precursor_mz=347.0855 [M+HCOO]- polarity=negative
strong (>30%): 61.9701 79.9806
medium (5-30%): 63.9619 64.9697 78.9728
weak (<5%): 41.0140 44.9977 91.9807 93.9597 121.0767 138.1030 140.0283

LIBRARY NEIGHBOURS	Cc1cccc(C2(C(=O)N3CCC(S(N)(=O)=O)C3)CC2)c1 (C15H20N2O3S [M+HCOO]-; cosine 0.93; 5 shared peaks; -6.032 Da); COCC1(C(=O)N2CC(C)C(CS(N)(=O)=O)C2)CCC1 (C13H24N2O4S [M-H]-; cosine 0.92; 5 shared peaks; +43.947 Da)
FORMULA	C11H18N4O2S2
SMILES	NS(=O)(=O)CC1CCCN(c2nc(C3CC3)ns2)C1
INSTRUMENT	Orbitrap ID-X
COLLISION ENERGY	60% (normalized)
